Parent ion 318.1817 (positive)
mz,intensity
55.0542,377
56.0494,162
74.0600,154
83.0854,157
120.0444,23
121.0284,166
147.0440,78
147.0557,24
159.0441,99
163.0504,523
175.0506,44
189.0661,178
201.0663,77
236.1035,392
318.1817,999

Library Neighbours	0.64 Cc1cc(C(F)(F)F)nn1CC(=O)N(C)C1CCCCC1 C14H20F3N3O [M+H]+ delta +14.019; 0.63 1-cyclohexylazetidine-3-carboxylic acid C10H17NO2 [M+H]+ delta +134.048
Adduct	[M+H]+
Neutral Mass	317.1739
Candidate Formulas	C17H23N3O3 (+1.5 ppm), C14H24FN3O4 (-2.1 ppm), C15H28NO4P (-3.7 ppm); 13 CHNOPSFCl formulas within 5 ppm
Formula	C17H23N3O3
Fragments	236.1035 C11H14N3O3+; 163.0504 C8H7N2O2+; 55.0542 C4H7+
Groups	alcohol, secondary amine, benzene ring
Smiles	c1(OCC(O)CNC2CCCCC2)ccc(-c2nnco2)cc1
Instrument	Orbitrap ID-X
Collision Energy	NCE 20/30/45/60 merged
